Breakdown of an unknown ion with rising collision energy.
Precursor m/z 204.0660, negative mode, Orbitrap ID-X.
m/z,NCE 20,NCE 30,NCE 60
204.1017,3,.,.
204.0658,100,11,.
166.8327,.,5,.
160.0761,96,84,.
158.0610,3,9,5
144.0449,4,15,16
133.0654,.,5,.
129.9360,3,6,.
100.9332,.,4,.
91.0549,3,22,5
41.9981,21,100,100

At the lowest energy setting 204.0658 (C11H10NO3-) is the base peak; at the highest, 41.9981 (CNO-) is.
1. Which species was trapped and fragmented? [M-H]-
2. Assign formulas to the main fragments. 160.0761 C10H10NO-; 144.0449 C9H6NO-; 91.0549 C7H7-; 41.9981 CNO-
3. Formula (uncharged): C11H11NO3
4. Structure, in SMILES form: CC(C(=O)O)N1Cc2ccccc2C1=O
